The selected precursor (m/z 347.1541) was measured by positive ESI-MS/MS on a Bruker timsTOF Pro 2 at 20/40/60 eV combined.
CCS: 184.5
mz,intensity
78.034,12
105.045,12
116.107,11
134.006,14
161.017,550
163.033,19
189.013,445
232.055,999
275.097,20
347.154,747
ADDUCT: [M+H]+
NEUTRAL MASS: 346.1463
PRECURSOR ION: C17H23N4O2S+
FRAGMENTS: 232.055 C11H10N3OS+, 189.013 C9H5N2OS+, 161.017 C8H5N2S+
FORMULA: C17H22N4O2S
RDBE: 9
GROUPS: amide; tertiary amine; pyridine; morpholine; thiazole
SMILES: CC1(C)COCCN1CCNC(=O)c1cnc(-c2ccccn2)s1
